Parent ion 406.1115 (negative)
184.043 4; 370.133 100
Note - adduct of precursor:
[M+Cl]-
Which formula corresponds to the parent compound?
C18H21N5O2S
Structure, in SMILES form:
Cc1ccc(C)c(S(=O)(=O)NCCNc2ccc(-n3cccc3)nn2)c1
Molecule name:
N-(2-((6-(1H-pyrrol-1-yl)pyridazin-3-yl)amino)ethyl)-2,5-dimethylbenzenesulfonamide
MS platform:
Orbitrap ID-X
CE:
NCE 20%
